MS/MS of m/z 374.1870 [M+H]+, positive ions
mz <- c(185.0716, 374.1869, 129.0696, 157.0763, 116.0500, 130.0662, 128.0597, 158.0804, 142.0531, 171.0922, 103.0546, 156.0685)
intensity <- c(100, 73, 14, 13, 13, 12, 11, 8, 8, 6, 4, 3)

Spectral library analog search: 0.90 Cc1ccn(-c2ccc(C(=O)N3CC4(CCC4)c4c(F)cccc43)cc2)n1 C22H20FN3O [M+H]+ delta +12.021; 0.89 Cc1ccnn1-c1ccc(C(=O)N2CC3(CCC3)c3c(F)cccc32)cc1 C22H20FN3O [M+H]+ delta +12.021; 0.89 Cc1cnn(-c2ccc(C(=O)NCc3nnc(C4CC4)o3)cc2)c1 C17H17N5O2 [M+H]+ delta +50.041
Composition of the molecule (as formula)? C23H23N3O2
Assign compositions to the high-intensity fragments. 185.0716 C11H9N2O+, 157.0763 C10H9N2+, 129.0696 C10H9+
Index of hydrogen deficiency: 14
Output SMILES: Cn1cc(-c2ccc(C(=O)N3CCOC4(CCc5ccccc54)C3)cc2)cn1
Instrument: Bruker timsTOF Pro 2
Which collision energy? stepped 20/40/60 eV
CCS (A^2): 196.0
